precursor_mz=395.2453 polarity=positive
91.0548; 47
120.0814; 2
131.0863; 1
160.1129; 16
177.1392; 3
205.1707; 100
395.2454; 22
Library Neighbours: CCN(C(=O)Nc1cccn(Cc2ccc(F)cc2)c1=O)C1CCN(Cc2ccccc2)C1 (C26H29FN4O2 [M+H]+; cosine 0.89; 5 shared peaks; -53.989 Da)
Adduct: [M+H]+
Formula: C23H30N4O2
Fragments: 205.1707 C13H21N2+; 177.1392 C11H17N2+; 160.1129 C11H14N+; 91.0548 C7H7+
Groups: amide, tertiary amine, urea, benzene ring, pyrrolidine
Smiles: CCN(C(=O)NCCc1cccc(C(N)=O)c1)C1CCN(Cc2ccccc2)C1
Instrument: Bruker timsTOF Pro 2
Collision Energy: stepped 20/40/60 eV
Ccs: 191.4
